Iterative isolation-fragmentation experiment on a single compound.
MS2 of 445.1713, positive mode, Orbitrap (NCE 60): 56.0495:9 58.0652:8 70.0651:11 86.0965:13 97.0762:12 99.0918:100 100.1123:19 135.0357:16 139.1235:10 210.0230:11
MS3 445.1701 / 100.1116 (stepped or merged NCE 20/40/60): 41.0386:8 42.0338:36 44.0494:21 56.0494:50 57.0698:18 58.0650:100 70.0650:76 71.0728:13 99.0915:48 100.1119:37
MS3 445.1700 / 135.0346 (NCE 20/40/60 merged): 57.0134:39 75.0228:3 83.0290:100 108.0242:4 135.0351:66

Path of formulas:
C22H26FN4O3S+, minus C16H12FN3O3S gives C6H14N+
C22H26FN4O3S+, minus C15H22N2O3S gives C7H4FN2+
1. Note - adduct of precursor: [M+H]+
2. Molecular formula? C22H25FN4O3S
3. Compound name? 1-BUTYL-4-{2-[3-(4-FLUOROPHENYL)-1,2,4-OXADIAZOL-5-YL]BENZENESULFONYL}PIPERAZINE
4. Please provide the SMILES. CCCCN1CCN(S(=O)(=O)c2ccccc2-c2nc(-c3ccc(F)cc3)no2)CC1
